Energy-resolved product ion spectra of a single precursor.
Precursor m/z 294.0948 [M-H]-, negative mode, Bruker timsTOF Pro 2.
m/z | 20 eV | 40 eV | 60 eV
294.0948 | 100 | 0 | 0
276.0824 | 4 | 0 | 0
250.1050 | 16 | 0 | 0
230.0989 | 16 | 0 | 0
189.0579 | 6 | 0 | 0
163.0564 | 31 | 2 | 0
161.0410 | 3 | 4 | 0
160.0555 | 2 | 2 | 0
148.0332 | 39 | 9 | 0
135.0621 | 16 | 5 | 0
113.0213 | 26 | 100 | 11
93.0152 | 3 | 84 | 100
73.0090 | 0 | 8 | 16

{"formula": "C15H15F2NO3", "smiles": "C(=O)(O)C1CC1C(=O)NC(c1cc(F)ccc1F)C1CC1"}
